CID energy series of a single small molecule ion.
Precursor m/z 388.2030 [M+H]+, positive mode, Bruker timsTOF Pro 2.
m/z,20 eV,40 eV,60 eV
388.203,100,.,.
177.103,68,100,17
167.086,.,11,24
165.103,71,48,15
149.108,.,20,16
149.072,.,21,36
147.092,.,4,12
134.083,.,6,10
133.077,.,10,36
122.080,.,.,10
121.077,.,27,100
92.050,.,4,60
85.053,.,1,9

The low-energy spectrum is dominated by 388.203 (C24H26N3O2+), the high-energy spectrum by 121.077 (C7H9N2+).
{"formula": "C24H25N3O2", "smiles": "O=C(Cc1ccc(-c2ccccc2)cc1)NCc1cccnc1N1CCOCC1"}
